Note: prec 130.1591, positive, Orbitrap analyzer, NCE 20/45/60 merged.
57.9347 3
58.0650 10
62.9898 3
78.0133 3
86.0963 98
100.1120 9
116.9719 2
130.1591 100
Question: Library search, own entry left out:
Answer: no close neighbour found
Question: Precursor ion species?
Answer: [M]+
Question: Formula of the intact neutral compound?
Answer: C8H20N+
Question: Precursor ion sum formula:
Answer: C8H20N+
Question: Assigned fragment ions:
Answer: 100.1120 C6H14N+, 86.0963 C5H12N+
Question: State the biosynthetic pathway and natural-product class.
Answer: Fatty acids > Fatty acyls
Question: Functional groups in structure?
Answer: quaternary ammonium
Question: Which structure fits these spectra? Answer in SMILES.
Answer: C(C)[N+](CC)(CC)CC
Question: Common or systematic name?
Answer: Tetraethylammonium
Question: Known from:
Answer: Allium sativum
